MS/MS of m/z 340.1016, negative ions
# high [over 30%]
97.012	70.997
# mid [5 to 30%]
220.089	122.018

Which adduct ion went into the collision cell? [M-H]-. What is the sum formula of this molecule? C19H19NO3S. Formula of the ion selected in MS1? C19H18NO3S-. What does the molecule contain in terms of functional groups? carboxylic acid; amide; benzene ring; thiophene. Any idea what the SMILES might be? OC(=O)C1Cc2ccccc2CN1C(=O)C1CC1c1sccc1C. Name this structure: 2-[2-(3-methylthiophen-2-yl)cyclopropanecarbonyl]-1,2,3,4-tetrahydroisoquinoline-3-carboxylic acid. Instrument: Bruker timsTOF Pro 2. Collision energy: 60 eV. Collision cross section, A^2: 185.2.
